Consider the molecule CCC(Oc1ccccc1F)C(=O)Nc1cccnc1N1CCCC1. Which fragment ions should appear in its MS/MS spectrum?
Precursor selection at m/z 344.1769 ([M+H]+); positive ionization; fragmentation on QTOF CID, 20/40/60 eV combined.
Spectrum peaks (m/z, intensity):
344.177	100	C19H23FN3O2+
218.130	31
162.104	17
204.150	16
164.119	15
120.058	12
233.153	10
200.119	8
CCS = 181.3
